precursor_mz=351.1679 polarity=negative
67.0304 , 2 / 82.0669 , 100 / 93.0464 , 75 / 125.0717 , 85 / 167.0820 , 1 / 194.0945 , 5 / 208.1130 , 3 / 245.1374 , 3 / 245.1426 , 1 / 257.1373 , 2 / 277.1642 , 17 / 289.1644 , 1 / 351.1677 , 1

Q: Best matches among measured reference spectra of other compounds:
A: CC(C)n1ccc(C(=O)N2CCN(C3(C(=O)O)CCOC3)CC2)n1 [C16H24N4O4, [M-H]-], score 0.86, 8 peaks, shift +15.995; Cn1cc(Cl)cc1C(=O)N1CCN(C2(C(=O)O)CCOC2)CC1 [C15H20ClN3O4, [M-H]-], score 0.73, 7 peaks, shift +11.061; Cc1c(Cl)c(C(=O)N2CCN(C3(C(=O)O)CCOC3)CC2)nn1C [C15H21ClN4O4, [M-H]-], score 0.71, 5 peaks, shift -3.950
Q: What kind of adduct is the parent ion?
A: [M-H]-
Q: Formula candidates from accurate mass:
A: C16H24N4O5 (+1.4 ppm), C14H26F2N4O2S (+2.1 ppm), C15H27F2N2O3P (+6.9 ppm), C19H26ClFN2O (+9.7 ppm), C21H24N2O3 (-10.0 ppm); 49 CHNOPSFCl formulas within 10 ppm
Q: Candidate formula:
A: C16H24N4O5
Q: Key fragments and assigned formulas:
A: 194.0945 C9H12N3O2-; 125.0717 C6H9N2O-; 93.0464 C5H5N2-; 82.0669 C5H8N-
Q: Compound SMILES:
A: COCCn1ccc(C(=O)N2CCN(C3(C(=O)O)CCOC3)CC2)n1
Q: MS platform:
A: Bruker timsTOF Pro 2
Q: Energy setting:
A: 40 eV
Q: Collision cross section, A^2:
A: 190.3
